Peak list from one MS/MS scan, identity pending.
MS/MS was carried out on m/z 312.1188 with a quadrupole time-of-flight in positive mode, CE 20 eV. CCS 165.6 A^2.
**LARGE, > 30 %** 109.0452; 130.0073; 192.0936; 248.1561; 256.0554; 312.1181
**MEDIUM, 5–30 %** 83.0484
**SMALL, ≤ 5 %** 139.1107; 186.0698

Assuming [M+H]+, subtracting the adduct gives 312.1188 - 1.0073 = 311.1115 Da for the neutral.
For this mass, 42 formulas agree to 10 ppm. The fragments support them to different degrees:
C15H22NO2PS +2.0 ppm, 85%
C12H12F3N7 +2.9 ppm, 75%
C14H18FN3O2S +3.7 ppm, 100%
C9H19ClFN7S +6.4 ppm, 75%
Flag: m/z 109.0452 has no C15H22NO2PS-derived formula; C14H18FN3O2S gives C7H6F+.
Fragment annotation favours C14H18FN3O2S, with a +3.7 ppm error and RDBE of 7.
Fragment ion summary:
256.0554 C10H11FN3O2S+, loss of butene (C4H8)
186.0698 C7H12N3OS+, loss of C7H7FO
130.0073 C3H4N3OS+, loss of C11H15FO
109.0452 C7H6F+, loss of C7H13N3O2S; fluorobenzyl
Cleavage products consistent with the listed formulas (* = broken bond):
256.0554 *n1nccc1NS(=O)(=O)Cc1cccc(F)c1
109.0452 *Cc1cccc(F)c1
The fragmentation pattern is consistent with C(c1cccc(F)c1)S(=O)(=O)Nc1ccnn1CC(C)C, formula C14H18FN3O2S.
